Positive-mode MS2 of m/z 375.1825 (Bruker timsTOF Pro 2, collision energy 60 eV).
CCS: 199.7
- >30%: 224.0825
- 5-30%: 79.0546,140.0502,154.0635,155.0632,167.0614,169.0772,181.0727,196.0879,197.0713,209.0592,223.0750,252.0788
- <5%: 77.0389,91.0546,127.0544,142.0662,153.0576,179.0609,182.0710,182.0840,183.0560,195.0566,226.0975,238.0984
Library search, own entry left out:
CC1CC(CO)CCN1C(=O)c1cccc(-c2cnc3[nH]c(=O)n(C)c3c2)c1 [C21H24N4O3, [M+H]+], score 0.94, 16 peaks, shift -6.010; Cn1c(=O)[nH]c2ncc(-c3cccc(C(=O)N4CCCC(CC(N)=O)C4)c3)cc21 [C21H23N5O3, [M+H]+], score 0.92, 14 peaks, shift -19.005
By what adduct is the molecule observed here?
[M+H]+
Give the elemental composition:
C22H22N4O2
Annotated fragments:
224.0825 C13H10N3O+; 196.0879 C12H10N3+; 140.0502 C10H6N+
Substructure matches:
amide; benzene ring; pyridine; imidazole
Compound:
6-(3-{3-azatricyclo[4.2.1.0,2,5]nonane-3-carbonyl}phenyl)-1-methyl-1H,2H,3H-imidazo[4,5-b]pyridin-2-one
SMILES:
Cn1c(=O)[nH]c2ncc(-c3cccc(C(=O)N4CC5C6CCC(C6)C54)c3)cc21
